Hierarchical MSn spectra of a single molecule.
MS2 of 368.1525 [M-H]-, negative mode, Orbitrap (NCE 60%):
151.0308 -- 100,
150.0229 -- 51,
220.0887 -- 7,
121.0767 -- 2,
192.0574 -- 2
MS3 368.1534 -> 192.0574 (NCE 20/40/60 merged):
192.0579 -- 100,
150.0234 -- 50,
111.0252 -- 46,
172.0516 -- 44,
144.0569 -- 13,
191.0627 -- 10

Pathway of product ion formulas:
C19H19FN5O2- -(C10H12N2O)-> C9H7FN3O-
Question: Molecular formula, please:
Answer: C19H20FN5O2
Question: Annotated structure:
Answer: O=C(c1n[nH]c2c1CCCC2)N1CCC(Nc2nc3c(F)cccc3o2)C1
